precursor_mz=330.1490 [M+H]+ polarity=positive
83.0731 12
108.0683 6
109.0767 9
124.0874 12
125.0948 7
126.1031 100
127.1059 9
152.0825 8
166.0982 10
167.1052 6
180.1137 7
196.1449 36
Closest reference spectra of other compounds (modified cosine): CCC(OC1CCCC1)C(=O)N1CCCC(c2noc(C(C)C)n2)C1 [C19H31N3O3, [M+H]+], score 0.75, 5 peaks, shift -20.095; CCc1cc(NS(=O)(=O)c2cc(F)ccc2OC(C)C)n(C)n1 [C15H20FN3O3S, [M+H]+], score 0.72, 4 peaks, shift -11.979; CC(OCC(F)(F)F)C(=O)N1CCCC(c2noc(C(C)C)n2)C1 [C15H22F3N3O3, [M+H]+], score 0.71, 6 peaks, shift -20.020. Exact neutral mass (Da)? 329.1409. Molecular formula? C14H23N3O4S. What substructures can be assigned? amide; sulfone; piperidine. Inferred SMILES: CC(C)c1nc(C2CCCN(C(=O)C(C)S(C)(=O)=O)C2)no1. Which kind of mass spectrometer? Bruker timsTOF Pro 2. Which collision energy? 40 eV. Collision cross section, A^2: 167.1.
